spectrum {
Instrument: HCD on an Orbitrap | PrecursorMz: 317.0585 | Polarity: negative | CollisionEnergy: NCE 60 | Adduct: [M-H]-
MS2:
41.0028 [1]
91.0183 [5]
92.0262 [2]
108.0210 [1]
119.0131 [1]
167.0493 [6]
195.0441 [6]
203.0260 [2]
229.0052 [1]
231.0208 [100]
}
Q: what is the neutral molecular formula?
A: C17H15ClO4
Q: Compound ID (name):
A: Fenofibric acid
Q: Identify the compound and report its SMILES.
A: c1(C(=O)c2ccc(Cl)cc2)ccc(OC(C)(C)C(=O)O)cc1
